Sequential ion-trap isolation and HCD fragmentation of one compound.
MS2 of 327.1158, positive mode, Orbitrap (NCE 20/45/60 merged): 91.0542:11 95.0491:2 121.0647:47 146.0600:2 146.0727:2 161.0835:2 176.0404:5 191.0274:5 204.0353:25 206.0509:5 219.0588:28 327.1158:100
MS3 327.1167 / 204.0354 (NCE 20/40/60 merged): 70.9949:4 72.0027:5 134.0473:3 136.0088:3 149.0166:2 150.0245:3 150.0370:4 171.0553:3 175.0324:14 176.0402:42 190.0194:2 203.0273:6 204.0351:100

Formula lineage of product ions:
C18H19N2O2S+, minus C8H11O gives C10H8N2OS+
- Adduct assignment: [M+H]+
- Based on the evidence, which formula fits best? C18H18N2O2S
- Report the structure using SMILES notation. COc1ccc(Nc2nc(Cc3cccc(OC)c3)cs2)cc1
